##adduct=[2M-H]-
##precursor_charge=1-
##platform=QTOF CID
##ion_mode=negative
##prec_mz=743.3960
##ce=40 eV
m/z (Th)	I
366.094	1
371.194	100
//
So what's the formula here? C19H27F3N2O2.
